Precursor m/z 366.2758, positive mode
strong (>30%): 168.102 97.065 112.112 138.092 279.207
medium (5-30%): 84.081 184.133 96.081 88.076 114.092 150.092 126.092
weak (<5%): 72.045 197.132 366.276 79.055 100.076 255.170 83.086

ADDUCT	[M+H]+
FORMULA	C20H35N3O3
FRAGMENTS	279.207 C16H27N2O2+, 168.102 C9H14NO2+, 138.092 C8H12NO+, 112.112 C7H14N+, 97.065 C6H9O+
SMILES	O=C(NCC1(N2CCOCC2)CCOCC1)C1CN(C2CCCCC2)C1
INSTRUMENT	Bruker timsTOF Pro 2
COLLISION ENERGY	40 eV
CCS	191.1
